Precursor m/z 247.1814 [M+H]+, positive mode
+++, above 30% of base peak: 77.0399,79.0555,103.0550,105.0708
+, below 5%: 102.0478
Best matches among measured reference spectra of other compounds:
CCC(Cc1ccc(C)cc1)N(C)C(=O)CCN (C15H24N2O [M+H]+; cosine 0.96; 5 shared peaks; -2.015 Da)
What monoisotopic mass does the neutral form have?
246.1732
Possible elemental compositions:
C12H23FN2O2 (-0.9 ppm), C13H27O2P (-3.0 ppm), C15H22N2O (+3.7 ppm), C14H27ClO (-3.7 ppm), C8H19FN8 (+10.0 ppm); 6 CHNOPSFCl formulas within 10 ppm
State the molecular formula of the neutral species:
C15H22N2O
Assign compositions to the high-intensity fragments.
105.0708 C8H9+; 103.0550 C8H7+; 77.0399 C6H5+
Output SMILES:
CNC(=O)N(CC1CCC1)C(C)c1ccccc1
MS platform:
Bruker timsTOF Pro 2
CE:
60 eV
